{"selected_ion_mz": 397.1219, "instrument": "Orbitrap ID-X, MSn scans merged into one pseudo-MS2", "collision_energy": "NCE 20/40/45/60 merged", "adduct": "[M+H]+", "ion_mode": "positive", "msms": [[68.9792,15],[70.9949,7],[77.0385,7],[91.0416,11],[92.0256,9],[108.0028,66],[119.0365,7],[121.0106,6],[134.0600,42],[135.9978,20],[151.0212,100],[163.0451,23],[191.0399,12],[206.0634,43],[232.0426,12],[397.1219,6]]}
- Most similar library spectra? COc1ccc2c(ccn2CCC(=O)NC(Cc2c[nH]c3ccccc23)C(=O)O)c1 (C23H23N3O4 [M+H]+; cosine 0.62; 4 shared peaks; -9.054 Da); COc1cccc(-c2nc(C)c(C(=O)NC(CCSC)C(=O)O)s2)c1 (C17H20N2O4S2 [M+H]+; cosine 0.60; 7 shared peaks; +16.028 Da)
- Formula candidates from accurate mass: C13H22ClFN6O3S (-0.1 ppm), C21H20N2O4S (+0.6 ppm), C20H22ClFO5 (+1.6 ppm), C24H16F4O (+2.3 ppm); 90 CHNOPSFCl formulas within 5 ppm
- What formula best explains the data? C21H20N2O4S
- Diagnostic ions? 77.0385 = phenyl
- Which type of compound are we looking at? Carboxylic acids and derivatives / Amino acids, peptides, and analogues
- Key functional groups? carboxylic acid, amide, methoxy, benzene ring, thiazole
- Can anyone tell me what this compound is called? EiM08-12838
- Structural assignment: COc1cccc(-c2nc(C)c(C(=O)NC(Cc3ccccc3)C(=O)O)s2)c1
